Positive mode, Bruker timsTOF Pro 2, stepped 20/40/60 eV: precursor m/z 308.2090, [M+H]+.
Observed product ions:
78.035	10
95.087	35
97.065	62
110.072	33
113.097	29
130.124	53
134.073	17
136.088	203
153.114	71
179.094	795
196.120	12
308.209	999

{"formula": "C15H25N5O2", "smiles": "Cc1nc2n(n1)CC(NC(=O)NCC1CC(C)(C)CO1)CC2"}
